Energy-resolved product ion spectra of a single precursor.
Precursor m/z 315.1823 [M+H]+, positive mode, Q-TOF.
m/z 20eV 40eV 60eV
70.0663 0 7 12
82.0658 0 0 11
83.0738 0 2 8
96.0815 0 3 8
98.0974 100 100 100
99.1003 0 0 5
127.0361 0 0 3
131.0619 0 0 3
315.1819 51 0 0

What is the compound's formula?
C17H22N4O2
2D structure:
Cc1cc(C(=O)Nc2ccccc2NC2CCN(C)CC2)on1
What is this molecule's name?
3-methyl-N-{2-[(1-methylpiperidin-4-yl)amino]phenyl}-1,2-oxazole-5-carboxamide
